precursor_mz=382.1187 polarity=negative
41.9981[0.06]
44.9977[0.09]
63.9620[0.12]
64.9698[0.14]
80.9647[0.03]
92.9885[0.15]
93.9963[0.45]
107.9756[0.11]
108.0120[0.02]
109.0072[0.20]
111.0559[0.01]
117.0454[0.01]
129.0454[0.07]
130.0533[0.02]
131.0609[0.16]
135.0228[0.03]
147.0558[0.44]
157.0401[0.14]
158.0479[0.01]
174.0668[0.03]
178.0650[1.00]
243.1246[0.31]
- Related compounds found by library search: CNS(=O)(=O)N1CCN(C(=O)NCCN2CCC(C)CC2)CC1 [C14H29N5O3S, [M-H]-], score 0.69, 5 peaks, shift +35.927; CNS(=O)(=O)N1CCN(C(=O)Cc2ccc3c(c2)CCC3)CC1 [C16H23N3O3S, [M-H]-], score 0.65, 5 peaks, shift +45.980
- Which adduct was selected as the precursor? [M+HCOO]-
- Neutral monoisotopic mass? 337.1209
- Molecular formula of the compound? C14H19N5O3S
- Major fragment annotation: 243.1246 C13H15N4O-; 178.0650 C5H12N3O2S-; 93.9963 CH4NO2S-
- To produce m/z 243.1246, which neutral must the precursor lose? C2H5NO4S
- What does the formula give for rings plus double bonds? 8
- Compound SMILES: CNS(=O)(=O)N1CCN(C(=O)Cc2c[nH]c3ncccc23)CC1
- MS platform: Orbitrap ID-X
- Collision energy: 60% (normalized)
